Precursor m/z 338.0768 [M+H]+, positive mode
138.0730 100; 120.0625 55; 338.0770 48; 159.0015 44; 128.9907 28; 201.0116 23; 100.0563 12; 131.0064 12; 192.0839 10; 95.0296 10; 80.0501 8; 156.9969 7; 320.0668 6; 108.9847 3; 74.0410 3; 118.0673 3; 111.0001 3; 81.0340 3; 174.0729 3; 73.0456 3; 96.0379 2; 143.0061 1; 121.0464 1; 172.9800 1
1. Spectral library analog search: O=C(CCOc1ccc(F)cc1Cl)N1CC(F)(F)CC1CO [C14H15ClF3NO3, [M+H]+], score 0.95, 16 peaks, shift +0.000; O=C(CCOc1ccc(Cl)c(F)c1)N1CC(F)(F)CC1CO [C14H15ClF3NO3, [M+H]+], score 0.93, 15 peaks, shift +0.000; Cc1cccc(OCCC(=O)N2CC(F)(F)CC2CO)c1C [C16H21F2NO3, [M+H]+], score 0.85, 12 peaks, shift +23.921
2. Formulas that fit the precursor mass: C14H15ClF3NO3 (+0.8 ppm), C8H13F2N9S2 (-2.4 ppm), C8H16ClF3N5O2P (+3.9 ppm); 96 CHNOPSFCl formulas within 10 ppm
3. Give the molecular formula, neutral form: C14H15ClF3NO3
4. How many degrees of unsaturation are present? 6
5. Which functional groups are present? amide; alcohol; benzene ring; pyrrolidine; aryl fluoride; aryl chloride
6. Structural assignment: C(CC(=O)N1CC(F)(F)CC1CO)Oc1ccc(F)c(Cl)c1
7. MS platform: Bruker timsTOF Pro 2
8. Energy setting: 20/40/60 eV combined
9. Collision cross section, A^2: 167.8
